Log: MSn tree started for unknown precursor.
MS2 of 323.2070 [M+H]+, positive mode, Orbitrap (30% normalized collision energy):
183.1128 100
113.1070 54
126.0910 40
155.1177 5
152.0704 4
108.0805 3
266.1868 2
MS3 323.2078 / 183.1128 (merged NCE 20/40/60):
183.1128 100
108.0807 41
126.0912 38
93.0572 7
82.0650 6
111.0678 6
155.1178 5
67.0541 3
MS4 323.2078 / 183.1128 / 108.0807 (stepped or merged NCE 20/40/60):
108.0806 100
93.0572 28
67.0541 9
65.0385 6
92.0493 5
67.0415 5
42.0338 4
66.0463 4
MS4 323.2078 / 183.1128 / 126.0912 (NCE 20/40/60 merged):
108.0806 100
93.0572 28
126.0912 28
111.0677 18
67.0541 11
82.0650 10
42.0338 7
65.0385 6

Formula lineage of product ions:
C16H27N4O3+, minus C7H12N2O gives C9H15N2O2+, minus C2H5NO2 gives C7H10N+
C16H27N4O3+, minus C7H12N2O gives C9H15N2O2+, minus C2H3NO gives C7H12NO+
1. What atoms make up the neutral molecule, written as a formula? C16H26N4O3
2. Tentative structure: CC(C)CCc1noc(CNC2C(=O)NCC23CCOCC3)n1
